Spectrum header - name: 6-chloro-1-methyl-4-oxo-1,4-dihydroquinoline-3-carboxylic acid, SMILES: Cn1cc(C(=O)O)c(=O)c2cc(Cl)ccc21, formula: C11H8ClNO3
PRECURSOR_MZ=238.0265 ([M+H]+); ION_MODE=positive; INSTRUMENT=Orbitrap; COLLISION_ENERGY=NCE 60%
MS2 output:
102.046 16
119.049 9
128.049 74 C9H6N+
129.057 48 C9H7N+
137.015 14
146.060 20 C9H8NO+
164.026 100 C9H7ClN+
176.026 21 C10H7ClN+
192.021 46 C10H7ClNO+
238.026 25 C11H9ClNO3+
